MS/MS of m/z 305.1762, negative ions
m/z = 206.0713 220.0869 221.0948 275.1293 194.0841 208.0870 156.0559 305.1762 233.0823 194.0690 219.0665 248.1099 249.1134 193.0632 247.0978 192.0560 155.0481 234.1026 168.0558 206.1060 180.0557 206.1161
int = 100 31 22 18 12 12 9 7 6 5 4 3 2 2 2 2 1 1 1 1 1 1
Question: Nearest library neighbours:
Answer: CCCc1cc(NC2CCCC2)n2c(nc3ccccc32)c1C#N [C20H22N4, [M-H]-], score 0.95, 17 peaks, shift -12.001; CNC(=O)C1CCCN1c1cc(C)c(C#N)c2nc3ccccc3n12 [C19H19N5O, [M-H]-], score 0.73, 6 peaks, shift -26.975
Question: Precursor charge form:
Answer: [M-H]-
Question: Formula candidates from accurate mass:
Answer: C16H28F2OS (+1.9 ppm), C11H23F5N4 (-2.7 ppm), C19H22N4 (-3.2 ppm), C13H27ClN4O2 (+4.0 ppm); 9 CHNOPSFCl formulas within 5 ppm
Question: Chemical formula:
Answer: C19H22N4
Question: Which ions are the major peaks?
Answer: 221.0948 C14H11N3-, 220.0869 C14H10N3-, 206.0713 C13H8N3-
Question: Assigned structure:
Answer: CCCc1cc(NC(C)CC)n2c(nc3ccccc32)c1C#N
Question: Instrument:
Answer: Orbitrap ID-X
Question: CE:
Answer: 60% (normalized)
